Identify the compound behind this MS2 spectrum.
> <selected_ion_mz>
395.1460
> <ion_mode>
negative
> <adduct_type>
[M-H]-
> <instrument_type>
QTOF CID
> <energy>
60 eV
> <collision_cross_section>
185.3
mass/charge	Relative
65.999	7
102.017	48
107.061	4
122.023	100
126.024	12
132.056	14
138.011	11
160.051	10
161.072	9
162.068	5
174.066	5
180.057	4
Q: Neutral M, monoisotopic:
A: 396.1522
Q: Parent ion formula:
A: C17H18F3N6O2-
Q: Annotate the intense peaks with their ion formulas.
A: 161.072 C9H9N2O-; 160.051 C8H6N3O-; 132.056 C7H6N3-
Q: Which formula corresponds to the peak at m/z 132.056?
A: C7H6N3-
Q: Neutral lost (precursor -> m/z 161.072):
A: C8H9F3N4O
Q: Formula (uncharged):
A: C17H19F3N6O2
Q: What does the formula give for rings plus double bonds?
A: 10
Q: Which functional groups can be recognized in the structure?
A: amide, phenol, pyrazole, pyrimidine, trifluoromethyl
Q: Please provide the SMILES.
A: Cc1nc2cc(O)nn2c(C)c1CCC(=O)NCc1c(C(F)(F)F)cnn1C
